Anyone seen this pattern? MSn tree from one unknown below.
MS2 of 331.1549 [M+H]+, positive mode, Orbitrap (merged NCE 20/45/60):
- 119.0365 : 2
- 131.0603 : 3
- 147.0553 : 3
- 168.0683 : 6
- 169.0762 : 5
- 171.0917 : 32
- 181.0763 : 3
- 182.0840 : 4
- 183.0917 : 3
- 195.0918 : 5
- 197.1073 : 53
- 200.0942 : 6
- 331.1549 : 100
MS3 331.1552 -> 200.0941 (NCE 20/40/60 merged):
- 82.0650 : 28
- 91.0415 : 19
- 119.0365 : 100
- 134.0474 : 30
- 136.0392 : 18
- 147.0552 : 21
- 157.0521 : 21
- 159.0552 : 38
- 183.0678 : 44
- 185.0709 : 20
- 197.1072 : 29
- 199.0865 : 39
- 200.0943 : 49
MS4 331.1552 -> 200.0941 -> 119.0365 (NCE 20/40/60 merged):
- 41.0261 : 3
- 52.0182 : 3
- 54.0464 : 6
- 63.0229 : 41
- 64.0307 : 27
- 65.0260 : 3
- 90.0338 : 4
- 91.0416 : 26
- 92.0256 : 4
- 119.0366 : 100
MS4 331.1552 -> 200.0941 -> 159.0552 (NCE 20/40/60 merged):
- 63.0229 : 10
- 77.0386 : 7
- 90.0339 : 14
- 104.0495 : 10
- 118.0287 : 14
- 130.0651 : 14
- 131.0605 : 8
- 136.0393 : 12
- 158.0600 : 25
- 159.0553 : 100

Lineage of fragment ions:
C20H19N4O+ -(C8H7N2)-> C12H12N2O+ -(C5H7N)-> C7H5NO+
C20H19N4O+ -(C8H7N2)-> C12H12N2O+ -(C3H5)-> C9H7N2O+
{"formula": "C20H18N4O", "smiles": "c1ccnc2nc(C3CCN(c4nccc5occc45)CC3)ccc12"}
